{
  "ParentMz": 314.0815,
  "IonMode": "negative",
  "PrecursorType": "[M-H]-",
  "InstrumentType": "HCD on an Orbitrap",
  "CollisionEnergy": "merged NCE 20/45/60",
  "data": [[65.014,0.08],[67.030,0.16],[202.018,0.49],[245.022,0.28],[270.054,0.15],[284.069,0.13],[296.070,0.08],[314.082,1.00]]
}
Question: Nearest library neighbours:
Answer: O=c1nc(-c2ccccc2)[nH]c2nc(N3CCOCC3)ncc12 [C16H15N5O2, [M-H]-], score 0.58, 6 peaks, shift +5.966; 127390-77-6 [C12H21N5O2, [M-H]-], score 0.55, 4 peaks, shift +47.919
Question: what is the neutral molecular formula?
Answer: C15H14ClN5O
Question: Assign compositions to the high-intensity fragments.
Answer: 296.070 C15H11ClN5-, 284.069 C14H11ClN5-, 270.054 C13H9ClN5-, 202.018 C10H5ClN3-
Question: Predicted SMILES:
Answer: N#Cc1c(N)nc(N2CCOCC2)nc1-c1ccc(Cl)cc1
